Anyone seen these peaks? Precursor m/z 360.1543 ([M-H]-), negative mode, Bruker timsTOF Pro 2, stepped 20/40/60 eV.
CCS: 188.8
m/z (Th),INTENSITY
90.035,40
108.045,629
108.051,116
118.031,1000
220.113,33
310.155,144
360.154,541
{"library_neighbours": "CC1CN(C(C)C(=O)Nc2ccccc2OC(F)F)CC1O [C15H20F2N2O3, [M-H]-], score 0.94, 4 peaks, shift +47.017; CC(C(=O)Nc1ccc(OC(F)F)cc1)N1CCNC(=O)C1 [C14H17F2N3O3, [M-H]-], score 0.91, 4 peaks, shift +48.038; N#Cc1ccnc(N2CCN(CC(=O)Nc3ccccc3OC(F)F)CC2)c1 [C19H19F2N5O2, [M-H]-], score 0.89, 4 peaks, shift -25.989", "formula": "C19H21F2N3O2", "precursor_ion": "C19H20F2N3O2-", "smiles": "O=C(CN1CCN(c2ccccc2)CC1)Nc1ccccc1OC(F)F"}
